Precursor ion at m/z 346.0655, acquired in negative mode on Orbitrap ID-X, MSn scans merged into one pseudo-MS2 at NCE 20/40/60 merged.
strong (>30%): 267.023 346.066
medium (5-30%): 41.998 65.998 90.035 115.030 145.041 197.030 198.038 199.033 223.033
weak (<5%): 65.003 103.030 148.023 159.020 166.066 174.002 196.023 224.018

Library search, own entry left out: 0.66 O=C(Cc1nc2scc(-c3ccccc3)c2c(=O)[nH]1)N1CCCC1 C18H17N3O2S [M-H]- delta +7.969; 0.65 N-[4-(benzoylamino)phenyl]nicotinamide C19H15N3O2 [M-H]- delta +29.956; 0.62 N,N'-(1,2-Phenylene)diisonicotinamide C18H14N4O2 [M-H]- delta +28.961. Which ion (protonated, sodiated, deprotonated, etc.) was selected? [M-H]-. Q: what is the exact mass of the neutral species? 347.0728. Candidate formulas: C19H13N3O2S (-0.2 ppm), C11H9N9O5 (+0.3 ppm), C9H16F6NO4P (+1.9 ppm), C10H14ClN7O5 (-4.9 ppm), C17H18NO3PS (-5.0 ppm); 52 CHNOPSFCl formulas within 5 ppm. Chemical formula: C19H13N3O2S. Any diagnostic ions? 41.998 = cyanate. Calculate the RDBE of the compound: 15. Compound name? N-[4-(1,3-benzothiazol-2-yl)-3-hydroxyphenyl]nicotinamide. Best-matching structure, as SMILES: O=C(Nc1ccc(-c2nc3ccccc3s2)c(O)c1)c1cccnc1.
